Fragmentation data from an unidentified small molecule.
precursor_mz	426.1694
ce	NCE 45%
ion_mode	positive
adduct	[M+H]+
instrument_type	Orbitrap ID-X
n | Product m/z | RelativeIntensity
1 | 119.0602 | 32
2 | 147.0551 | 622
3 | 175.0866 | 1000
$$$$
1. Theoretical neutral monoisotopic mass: 425.1619
2. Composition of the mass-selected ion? C22H25ClN5O2+
3. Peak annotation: 175.0866 C10H11N2O+; 147.0551 C8H7N2O+; 119.0602 C7H7N2+
4. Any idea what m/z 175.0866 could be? C10H11N2O+
5. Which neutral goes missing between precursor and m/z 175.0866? C12H14ClN3O
6. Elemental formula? C22H24ClN5O2
7. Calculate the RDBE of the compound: 13
8. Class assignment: Organoheterocyclic compounds > Benzimidazoles
9. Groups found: tertiary amine; benzene ring; piperidine; imidazole; aryl chloride
10. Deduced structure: C(CCN1CCC(n2c(=O)[nH]c3cc(Cl)ccc32)CC1)n1c(=O)[nH]c2ccccc21
11. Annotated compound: domperidone
